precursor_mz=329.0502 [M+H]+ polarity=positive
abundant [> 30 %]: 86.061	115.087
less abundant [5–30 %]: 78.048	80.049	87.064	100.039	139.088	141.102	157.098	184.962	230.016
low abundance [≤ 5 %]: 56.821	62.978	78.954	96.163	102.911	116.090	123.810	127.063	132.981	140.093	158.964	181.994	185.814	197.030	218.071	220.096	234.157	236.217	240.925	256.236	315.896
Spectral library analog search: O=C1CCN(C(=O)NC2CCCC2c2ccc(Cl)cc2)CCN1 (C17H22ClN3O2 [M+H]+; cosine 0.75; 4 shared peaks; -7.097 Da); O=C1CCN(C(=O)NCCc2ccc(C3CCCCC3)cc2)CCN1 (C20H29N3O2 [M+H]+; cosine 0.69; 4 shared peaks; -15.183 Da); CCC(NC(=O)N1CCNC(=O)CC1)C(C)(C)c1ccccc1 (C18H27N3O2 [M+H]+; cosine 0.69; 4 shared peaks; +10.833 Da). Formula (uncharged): C13H17BrN2O3. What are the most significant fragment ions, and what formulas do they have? 184.962 C7H6BrO+, 115.087 C5H11N2O+, 86.061 C4H8NO+. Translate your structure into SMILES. CC(=O)NCC(=O)NCC(C)Oc1ccccc1Br. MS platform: Bruker timsTOF Pro 2. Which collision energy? 40 eV. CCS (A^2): 164.7.
